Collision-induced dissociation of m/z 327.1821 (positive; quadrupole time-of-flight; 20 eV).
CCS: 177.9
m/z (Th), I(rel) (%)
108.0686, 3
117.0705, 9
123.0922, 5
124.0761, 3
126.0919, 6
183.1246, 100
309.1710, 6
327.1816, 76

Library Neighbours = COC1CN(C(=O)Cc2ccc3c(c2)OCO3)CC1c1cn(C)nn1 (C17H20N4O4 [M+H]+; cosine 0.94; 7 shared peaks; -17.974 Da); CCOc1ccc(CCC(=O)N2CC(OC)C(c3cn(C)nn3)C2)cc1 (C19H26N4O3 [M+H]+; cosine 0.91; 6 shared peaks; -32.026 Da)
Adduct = [M+H]+
Neutral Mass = 326.1743
Formula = C18H22N4O2
Fragments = 183.1246 C8H15N4O+, 126.0919 C7H12NO+, 117.0705 C9H9+
Smiles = COC1CN(C(=O)C2Cc3ccccc3C2)CC1c1cn(C)nn1
Name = 4-[(3S,4S)-1-(2,3-dihydro-1H-indene-2-carbonyl)-4-methoxypyrrolidin-3-yl]-1-methyl-1H-1,2,3-triazole
